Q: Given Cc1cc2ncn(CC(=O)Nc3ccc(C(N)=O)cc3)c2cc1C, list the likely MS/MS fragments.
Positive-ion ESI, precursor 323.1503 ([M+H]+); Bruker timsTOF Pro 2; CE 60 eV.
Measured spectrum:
77.039  16 = C6H5+
79.054  13 = C6H7+
105.070  10
106.066  28 = C7H8N+
131.061  22 = C8H7N2+
132.068  25 = C8H8N2+
132.081  16
144.069  12 = C9H8N2+
145.077  20 = C9H9N2+
147.092  80 = C9H11N2+
149.071  16 = C8H9N2O+
159.092  100 = C10H11N2+
